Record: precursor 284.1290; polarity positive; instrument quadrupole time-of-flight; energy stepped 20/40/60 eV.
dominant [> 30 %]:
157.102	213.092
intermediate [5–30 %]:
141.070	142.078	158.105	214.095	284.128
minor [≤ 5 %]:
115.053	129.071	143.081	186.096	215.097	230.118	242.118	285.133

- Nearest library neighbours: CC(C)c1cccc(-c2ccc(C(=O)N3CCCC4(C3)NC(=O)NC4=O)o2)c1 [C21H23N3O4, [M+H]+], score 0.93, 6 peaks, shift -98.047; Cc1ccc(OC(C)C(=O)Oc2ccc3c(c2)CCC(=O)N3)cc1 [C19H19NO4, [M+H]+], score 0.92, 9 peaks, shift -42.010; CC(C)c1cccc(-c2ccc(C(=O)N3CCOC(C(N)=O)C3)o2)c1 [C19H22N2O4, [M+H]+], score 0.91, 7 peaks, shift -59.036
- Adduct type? [M+H-H2O]+
- Molecular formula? C17H19NO4
- Fragment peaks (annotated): 242.118 C15H16NO2+, 213.092 C14H13O2+, 157.102 C12H13+, 142.078 C11H10+, 141.070 C11H9+
- Which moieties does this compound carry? carboxylic acid, amide, benzene ring, furan
- Proposed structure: c1(C(C)C)cccc(-c2ccc(C(=O)NCCC(=O)O)o2)c1
- What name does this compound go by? 3-({5-[3-(propan-2-yl)phenyl]furan-2-yl}formamido)propanoic acid
